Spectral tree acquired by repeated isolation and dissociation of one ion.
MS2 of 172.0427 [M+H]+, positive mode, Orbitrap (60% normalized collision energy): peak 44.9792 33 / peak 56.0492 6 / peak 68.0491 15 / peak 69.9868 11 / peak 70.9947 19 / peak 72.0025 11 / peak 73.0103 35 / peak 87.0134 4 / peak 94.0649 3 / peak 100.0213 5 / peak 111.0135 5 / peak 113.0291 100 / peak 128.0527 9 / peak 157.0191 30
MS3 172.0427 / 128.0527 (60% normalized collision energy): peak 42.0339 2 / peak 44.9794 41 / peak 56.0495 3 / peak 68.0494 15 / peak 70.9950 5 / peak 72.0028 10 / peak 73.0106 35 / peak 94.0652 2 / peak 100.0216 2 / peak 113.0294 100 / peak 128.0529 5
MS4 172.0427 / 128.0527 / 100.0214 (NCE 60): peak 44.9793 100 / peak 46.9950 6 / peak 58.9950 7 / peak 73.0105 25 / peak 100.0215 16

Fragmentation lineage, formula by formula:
C7H10NO2S+, minus CO2 gives C6H10NS+, minus C2H4 gives C4H6NS+
- From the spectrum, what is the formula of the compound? C7H9NO2S
- Propose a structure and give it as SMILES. CCc1nc(C)c(C(=O)O)s1
